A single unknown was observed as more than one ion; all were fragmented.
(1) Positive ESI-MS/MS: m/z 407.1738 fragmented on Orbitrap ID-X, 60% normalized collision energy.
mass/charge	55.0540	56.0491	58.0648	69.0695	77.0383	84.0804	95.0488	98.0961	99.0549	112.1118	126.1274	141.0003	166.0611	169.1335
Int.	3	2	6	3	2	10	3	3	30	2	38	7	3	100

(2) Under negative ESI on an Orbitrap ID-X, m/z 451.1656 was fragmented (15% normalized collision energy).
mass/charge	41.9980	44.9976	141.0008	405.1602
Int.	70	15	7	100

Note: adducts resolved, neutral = 406.1665 from 407.1738 as [M+H]+, 406.1674 from 451.1656 as [M+HCOO]-.
What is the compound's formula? C19H26N4O4S. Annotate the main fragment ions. from the [M+HCOO]- precursor, 405.1602 C19H25N4O4S-, 41.9980 CNO-. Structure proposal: CC1CCN(CCNC(=O)c2nc(CCS(=O)(=O)c3ccccc3)no2)CC1. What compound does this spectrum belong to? 3-[2-(BENZENESULFONYL)ETHYL]-N-[2-(4-METHYLPIPERIDIN-1-YL)ETHYL]-1,2,4-OXADIAZOLE-5-CARBOXAMIDE.
